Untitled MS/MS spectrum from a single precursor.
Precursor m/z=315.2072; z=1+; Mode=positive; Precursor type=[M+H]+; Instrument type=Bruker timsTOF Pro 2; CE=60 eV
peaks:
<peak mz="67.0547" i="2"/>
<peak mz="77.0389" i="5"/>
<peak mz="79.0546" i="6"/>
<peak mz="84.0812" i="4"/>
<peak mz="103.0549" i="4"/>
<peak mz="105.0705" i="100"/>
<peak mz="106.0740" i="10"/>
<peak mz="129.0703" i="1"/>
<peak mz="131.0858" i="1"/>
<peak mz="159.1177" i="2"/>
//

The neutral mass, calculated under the [M+H]+ assumption, is 315.2072 - 1.0073 = 314.1999 Da.
For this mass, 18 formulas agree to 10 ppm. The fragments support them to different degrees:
C12H26N8S -0.6 ppm, 92%
C19H26N2O2 +1.6 ppm, 100%
C16H27FN2O3 -2.1 ppm, 98%
C12H23FN8O +6.5 ppm, 99%
C16H30N2O2S -9.2 ppm, 93%
Rather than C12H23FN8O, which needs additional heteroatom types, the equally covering C19H26N2O2 is selected (+1.6 ppm, RDBE 8).
Interpretation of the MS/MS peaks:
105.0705 C8H9+, loss of C11H18N2O2
103.0549 C8H7+, loss of C11H20N2O2
84.0812 C5H10N+, loss of C14H17NO2; tetrahydropyridinium (piperidine type)
79.0546 C6H7+, loss of C13H20N2O2
77.0389 C6H5+, loss of C13H22N2O2; phenyl
The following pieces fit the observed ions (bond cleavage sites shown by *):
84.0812 *C1CCCN(*)C1
79.0546 *c1cccc(*)c1
77.0389 *c1cccc(*)c1
Answer: C19H26N2O2, Cc1cccc(C2(C(=O)N3CCCC(C(N)=O)C3)CCCC2)c1
